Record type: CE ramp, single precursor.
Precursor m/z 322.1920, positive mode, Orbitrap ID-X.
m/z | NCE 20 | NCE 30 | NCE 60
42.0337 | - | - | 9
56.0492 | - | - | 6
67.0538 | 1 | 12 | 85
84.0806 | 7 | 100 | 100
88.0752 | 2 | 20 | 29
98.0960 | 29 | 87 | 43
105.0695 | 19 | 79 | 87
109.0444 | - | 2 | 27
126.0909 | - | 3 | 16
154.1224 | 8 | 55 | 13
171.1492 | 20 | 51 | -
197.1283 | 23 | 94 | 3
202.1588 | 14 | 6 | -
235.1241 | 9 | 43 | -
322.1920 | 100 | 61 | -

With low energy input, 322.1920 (C17H25FN3O2+) is the prominent product ion; with high energy input, 84.0806 (C5H10N+) is.
{"adduct": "[M+H]+", "fragments": "235.1241 C13H16FN2O+, 197.1283 C10H17N2O2+, 171.1492 C9H19N2O+, 154.1224 C9H16NO+, 126.0909 C7H12NO+, 109.0444 C7H6F+, 105.0695 C8H9+, 98.0960 C6H12N+", "formula": "C17H24FN3O2", "smiles": "O=C(NCc1ccc(F)cc1)NCC1(N2CCOCC2)CCC1"}
